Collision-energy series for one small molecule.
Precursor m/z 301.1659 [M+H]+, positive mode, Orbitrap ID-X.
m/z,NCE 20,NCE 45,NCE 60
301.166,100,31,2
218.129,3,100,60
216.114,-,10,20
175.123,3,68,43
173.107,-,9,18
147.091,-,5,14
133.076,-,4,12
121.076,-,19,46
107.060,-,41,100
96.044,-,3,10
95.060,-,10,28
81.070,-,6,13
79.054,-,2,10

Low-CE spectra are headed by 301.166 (C16H21N4O2+); high-CE spectra are headed by 107.060 (C6H7N2+).
1. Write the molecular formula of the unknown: C16H20N4O2
2. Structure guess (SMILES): C(NC(=O)c1cc(C)on1)C1CCN(c2ccccn2)CC1
